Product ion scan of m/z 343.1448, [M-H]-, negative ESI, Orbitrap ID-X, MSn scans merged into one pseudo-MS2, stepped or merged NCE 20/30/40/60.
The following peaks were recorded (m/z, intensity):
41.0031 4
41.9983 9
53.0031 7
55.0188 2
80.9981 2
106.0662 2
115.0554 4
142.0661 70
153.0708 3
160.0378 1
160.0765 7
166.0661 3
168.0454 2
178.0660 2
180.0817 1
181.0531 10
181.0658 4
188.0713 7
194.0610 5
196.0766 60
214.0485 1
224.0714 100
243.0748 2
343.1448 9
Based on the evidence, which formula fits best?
C22H20N2O2
Deduced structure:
Cc1ccccc1N1CC(C(=O)Nc2ccc3ccccc3c2)CC1=O
